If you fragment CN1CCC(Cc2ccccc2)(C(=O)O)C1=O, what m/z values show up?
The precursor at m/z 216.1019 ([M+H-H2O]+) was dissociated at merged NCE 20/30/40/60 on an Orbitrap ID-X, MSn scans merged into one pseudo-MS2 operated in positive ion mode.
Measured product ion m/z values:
65.038|14
91.054|66 = C7H7+
96.044|2 = C5H6NO+
103.054|2 = C8H7+
115.054|9 = C9H7+
116.062|11 = C9H8+
128.062|4 = C10H8+
129.070|13 = C10H9+
131.085|100 = C10H11+
141.070|2 = C11H9+
157.065|4 = C11H9O+
159.080|37 = C11H11O+
160.112|3 = C11H14N+
188.107|6 = C12H14NO+
198.091|2 = C13H12NO+
216.102|87 = C13H14NO2+
